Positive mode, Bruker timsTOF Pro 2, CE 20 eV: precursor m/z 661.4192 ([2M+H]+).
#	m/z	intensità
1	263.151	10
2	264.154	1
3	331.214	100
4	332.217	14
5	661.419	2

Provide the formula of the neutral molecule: C18H26N4O2. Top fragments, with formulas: 331.214 C18H27N4O2+, 263.151 C13H19N4O2+. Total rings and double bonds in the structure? 8. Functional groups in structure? amide; pyrrolidine; pyrazole. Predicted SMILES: CC(C1CC1)N(C(=O)Cn1cc(C(=O)N2CCCC2)cn1)C1CC1.
